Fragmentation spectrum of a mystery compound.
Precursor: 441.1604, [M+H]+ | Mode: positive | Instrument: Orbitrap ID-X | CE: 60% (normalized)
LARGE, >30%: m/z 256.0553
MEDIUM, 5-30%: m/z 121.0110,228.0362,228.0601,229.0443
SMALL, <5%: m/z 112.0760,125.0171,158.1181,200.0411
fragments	256.0553 C13H10N3OS+, 228.0601 C12H10N3S+, 158.1181 C8H16NO2+, 112.0760 C6H10NO+
formula	C22H24N4O4S
smiles	C(C)OC(=O)C1CCN(C(=O)Cn2nc(C)c3sc(-c4ccccc4)nc3c2=O)CC1
name	ETHYL 1-(2-{7-METHYL-4-OXO-2-PHENYL-4H,5H-[1,3]THIAZOLO[4,5-D]PYRIDAZIN-5-YL}ACETYL)PIPERIDINE-4-CARBOXYLATE
